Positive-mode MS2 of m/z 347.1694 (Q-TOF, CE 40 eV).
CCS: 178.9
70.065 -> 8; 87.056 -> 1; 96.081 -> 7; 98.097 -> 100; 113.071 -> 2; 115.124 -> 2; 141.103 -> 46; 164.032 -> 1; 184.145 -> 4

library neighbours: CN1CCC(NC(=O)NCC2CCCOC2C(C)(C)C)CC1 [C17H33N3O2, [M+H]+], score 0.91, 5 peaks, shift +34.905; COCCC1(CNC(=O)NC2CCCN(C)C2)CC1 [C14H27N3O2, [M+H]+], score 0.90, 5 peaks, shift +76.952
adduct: [M+H]+
formula: C15H21F3N4O2
groups: tertiary amine; urea; pyridine; piperidine; trifluoromethyl
smiles: CN1CCC(NC(=O)NCCOc2ccc(C(F)(F)F)cn2)CC1
